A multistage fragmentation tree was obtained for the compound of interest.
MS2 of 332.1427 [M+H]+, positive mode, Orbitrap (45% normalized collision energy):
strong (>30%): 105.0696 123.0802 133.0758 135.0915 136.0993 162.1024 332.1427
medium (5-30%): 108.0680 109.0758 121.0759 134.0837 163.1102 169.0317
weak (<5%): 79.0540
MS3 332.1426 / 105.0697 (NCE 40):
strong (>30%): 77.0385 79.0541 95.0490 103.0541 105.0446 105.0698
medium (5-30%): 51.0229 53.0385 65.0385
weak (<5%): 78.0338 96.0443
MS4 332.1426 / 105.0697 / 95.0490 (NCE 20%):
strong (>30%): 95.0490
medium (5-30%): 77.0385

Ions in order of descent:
C17H22N3O2S+, minus C9H13N3O2S gives C8H9+
{"formula": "C17H21N3O2S", "smiles": "Cc1ccc(C)c(S(=O)(=O)N2CCn3nc4c(c3C2)CCC4)c1"}
